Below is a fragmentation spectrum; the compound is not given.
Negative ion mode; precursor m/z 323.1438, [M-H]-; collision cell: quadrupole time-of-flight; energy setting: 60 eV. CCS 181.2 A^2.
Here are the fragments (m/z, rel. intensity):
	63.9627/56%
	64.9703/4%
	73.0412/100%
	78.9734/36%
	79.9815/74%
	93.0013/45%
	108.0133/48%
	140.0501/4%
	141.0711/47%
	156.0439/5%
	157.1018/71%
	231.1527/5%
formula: C16H24N2O3S
smiles: CCS(=O)(=O)NCC(=O)NC1CC(C(C)C)c2ccccc21
